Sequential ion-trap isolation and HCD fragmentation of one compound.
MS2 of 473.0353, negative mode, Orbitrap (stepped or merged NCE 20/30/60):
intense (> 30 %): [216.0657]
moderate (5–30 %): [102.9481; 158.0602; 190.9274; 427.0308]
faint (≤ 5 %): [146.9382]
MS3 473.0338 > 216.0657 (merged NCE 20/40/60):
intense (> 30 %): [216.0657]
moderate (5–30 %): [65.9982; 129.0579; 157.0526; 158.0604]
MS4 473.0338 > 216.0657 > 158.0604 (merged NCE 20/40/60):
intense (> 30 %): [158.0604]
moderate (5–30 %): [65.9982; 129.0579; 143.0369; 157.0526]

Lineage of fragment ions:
C21H18BrN2O6- -(C9H8BrNO3)-> C12H10NO3- -(C2H2O2)-> C10H8NO-
Q: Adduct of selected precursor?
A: [M+HCOO]-
Q: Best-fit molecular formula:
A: C20H17BrN2O4
Q: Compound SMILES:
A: c1cc(C)cc2c(OCC(=O)Nc3ccc(Br)cc3)cc(C(=O)OC)nc12
